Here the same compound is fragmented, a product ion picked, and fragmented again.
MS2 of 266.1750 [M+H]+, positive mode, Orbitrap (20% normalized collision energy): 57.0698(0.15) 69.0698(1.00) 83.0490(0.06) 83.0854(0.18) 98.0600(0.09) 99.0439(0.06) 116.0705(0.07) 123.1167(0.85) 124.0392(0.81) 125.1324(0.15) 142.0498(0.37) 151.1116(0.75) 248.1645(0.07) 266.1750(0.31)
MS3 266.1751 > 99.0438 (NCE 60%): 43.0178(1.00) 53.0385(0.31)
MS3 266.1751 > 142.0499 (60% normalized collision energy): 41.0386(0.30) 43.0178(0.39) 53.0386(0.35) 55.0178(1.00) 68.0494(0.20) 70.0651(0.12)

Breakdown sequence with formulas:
C15H24NO3+ -(C10H17NO)-> C5H7O2+
C15H24NO3+ -(C9H16)-> C6H8NO3+
Formula	C15H23NO3
Smiles	CC(C)=CC1C(C(=O)NC2CC(C(=O)O)C2)C1(C)C
